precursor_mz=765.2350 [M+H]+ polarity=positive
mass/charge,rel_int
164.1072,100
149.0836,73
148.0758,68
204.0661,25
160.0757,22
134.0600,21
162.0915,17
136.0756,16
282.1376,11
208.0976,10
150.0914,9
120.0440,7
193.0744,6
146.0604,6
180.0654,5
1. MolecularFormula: C34H40N2O18
2. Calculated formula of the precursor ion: C34H41N2O18+
3. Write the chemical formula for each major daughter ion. 208.0976 C11H14NO3+; 204.0661 C11H10NO3+
4. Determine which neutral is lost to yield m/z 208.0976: C23H27NO15
5. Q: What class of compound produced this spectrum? Carboxylic acids and derivatives / Amino acids, peptides, and analogues
6. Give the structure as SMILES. CC(=O)OCOC(=O)CN(CC(=O)OCOC(C)=O)c1ccccc1OCCOc1ccccc1N(CC(=O)OCOC(C)=O)CC(=O)OCOC(C)=O
7. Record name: Bapta-am
8. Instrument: Orbitrap ID-X
9. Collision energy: NCE 60%
